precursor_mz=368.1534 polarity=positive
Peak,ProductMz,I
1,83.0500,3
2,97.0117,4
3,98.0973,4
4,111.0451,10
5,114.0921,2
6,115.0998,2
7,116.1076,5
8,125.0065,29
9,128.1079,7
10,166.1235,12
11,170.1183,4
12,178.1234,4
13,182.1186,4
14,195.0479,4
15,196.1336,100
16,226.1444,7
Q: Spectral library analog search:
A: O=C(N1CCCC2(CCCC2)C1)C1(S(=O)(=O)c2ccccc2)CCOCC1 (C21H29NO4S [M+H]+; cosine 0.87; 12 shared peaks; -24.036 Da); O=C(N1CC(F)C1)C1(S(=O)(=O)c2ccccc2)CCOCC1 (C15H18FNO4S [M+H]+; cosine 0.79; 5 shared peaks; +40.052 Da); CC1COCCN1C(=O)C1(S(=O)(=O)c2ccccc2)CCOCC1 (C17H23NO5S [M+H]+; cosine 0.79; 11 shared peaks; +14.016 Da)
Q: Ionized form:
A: [M+H]+
Q: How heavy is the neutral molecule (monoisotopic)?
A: 367.1453
Q: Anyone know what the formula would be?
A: C18H25NO5S
Q: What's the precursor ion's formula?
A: C18H26NO5S+
Q: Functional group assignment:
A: amide; sulfone; alcohol; benzene ring; piperidine
Q: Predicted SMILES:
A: O=C(N1CCCC(CO)C1)C1(S(=O)(=O)c2ccccc2)CCOCC1
Q: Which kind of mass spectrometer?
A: Bruker timsTOF Pro 2
Q: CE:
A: 40 eV
Q: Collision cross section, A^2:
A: 178.4
